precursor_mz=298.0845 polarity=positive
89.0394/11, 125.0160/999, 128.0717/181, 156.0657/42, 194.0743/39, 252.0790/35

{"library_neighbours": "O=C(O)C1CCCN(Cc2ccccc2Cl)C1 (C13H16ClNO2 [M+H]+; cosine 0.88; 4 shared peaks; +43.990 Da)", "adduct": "[M+H]+", "neutral_mass": "297.0768", "formula": "C14H16ClNO4", "diagnostic_ions": "125.0160 = chlorobenzyl", "smiles": "c1(Cl)ccccc1COCC(=O)NC1(C(=O)O)CCC1", "instrument": "Bruker timsTOF Pro 2", "collision_energy": "20 eV", "ccs": "161.8"}
